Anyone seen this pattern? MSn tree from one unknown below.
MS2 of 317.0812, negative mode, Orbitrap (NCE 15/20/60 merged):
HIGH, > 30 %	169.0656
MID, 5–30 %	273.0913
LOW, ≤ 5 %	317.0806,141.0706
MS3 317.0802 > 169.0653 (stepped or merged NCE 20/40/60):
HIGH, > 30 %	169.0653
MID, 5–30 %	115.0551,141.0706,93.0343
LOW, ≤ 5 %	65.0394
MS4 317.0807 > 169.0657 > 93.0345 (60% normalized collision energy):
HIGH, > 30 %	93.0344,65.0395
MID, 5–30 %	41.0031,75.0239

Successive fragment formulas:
C20H13O4- -(C8H4O3)-> C12H9O- -(C6H4)-> C6H5O-
{"adduct": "[M-H]-", "formula": "C20H14O4", "class": "Benzenoids > Benzene and substituted derivatives > Benzophenones", "name": "Fendizoic acid", "smiles": "c1ccc(C(=O)O)c(C(=O)c2ccc(O)c(-c3ccccc3)c2)c1"}
